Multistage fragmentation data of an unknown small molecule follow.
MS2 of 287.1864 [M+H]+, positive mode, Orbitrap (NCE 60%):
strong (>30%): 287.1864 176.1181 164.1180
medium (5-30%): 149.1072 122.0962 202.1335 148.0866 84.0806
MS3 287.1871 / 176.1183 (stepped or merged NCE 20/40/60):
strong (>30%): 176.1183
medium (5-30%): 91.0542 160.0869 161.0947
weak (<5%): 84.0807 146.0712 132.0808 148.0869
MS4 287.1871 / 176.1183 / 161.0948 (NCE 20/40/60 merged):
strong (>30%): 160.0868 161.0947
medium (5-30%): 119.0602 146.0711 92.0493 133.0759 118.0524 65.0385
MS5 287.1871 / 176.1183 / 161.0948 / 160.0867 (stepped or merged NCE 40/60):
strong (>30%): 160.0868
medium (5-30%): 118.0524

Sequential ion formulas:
C16H23N4O+, minus C6H9NO gives C10H14N3+, minus CH3 gives C9H11N3+, minus H gives C9H10N3+
Formula	C16H22N4O
Smiles	C12(CCN(c3ncnc4c3CCCCC4)C1)CNC(=O)C2
